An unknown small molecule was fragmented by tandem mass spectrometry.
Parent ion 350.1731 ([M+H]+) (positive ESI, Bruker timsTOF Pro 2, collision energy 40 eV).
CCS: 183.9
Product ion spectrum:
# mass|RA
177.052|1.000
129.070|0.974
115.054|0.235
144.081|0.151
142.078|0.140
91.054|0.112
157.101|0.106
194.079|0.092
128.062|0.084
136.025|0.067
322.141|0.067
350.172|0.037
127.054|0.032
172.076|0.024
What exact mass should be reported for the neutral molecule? 349.1651
Calculated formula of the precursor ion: C18H20N7O+
MolecularFormula: C18H19N7O
Equivalents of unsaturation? 13
Tentative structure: Cc1nc(C(=O)N2Cc3ccccc3C3(CCC3)C2)nn1-c1nnc[nH]1
